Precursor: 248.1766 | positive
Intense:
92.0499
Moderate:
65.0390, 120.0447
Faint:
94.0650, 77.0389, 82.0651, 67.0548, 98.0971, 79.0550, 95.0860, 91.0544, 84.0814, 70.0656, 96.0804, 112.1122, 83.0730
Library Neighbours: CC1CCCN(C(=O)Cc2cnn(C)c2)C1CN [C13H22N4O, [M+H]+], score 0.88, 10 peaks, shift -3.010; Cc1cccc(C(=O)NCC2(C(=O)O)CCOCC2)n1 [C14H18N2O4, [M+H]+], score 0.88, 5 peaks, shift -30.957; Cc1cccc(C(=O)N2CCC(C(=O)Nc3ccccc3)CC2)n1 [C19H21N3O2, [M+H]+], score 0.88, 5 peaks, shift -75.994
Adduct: [M+H]+
Formula: C14H21N3O
Fragments: 120.0447 C7H6NO+; 94.0650 C6H8N+; 92.0499 C6H6N+; 77.0389 C6H5+; 65.0390 C5H5+
Smiles: c1(C)cncc(C(=O)N2CCCC(C)C2CN)c1
Name: 1-[3-methyl-1-(5-methylpyridine-3-carbonyl)piperidin-2-yl]methanamine
Instrument: Bruker timsTOF Pro 2
Collision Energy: 60 eV
